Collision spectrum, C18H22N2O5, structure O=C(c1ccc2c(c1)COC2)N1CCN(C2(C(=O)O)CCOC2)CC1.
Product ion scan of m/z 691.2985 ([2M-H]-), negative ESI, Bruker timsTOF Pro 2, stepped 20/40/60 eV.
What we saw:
mz: 271.146, h: 15 | mz: 283.146, h: 6 | mz: 345.146, h: 100
